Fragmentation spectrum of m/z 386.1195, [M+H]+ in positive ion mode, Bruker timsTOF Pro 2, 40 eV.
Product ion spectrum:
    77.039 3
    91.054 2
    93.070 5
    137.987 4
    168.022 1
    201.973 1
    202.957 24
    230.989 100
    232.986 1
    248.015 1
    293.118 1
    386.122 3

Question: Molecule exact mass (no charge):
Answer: 385.1115
Question: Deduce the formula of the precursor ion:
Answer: C18H25ClNO4S+
Question: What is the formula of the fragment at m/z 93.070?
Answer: C7H9+
Question: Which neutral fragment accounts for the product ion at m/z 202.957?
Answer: C11H21NO
Question: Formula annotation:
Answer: C18H24ClNO4S
Question: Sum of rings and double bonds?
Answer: 7
Question: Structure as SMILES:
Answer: CCOC1CC2(CCN(C(=O)c3cc(S(=O)(=O)CC)ccc3Cl)C2)C1
